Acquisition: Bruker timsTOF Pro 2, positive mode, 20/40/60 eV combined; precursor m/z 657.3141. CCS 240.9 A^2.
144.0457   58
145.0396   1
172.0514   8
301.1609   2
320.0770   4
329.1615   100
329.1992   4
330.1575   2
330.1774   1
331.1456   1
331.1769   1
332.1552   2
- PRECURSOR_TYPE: [2M+H]+
- Which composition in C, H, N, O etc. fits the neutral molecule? C17H20N4O3
- Which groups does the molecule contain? carboxylic acid, amide, benzene ring, piperidine
- Proposed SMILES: O=C(O)CCC1CCCN(C(=O)c2ccc(-n3ccnn3)cc2)C1
